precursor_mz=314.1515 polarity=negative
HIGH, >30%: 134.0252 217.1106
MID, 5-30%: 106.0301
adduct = [M-H]-
neutral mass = 315.1583
formula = C17H21N3O3
name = N-{4-[(5-methyl-1,3,4-oxadiazol-2-yl)methoxy]phenyl}cyclohexanecarboxamide
smiles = Cc1nnc(COc2ccc(NC(=O)C3CCCCC3)cc2)o1
instrument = Bruker timsTOF Pro 2
collision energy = 20/40/60 eV combined
ccs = 184.8
